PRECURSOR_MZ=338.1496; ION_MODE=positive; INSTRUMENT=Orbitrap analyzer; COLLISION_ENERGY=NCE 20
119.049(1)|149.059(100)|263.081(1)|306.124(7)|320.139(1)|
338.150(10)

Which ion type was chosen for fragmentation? [M+H]+
Assigned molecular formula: C19H19N3O3
What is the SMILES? COCc1cccc(C(=O)N(C)Cc2nc(=O)c3ccccc3[nH]2)c1
